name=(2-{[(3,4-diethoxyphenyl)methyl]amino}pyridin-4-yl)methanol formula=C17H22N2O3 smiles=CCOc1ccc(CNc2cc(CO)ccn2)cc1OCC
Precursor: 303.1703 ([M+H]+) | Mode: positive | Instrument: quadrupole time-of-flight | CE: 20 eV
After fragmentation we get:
TALL: 137.071 [C7H9N2O+] / 179.107 [C11H15O2+] | MEDIUM: 151.076 [C9H11O2+] / 257.128 [C15H17N2O2+] / 303.171 [C17H23N2O3+] | SHORT: 123.044
Ion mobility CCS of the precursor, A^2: 178.0
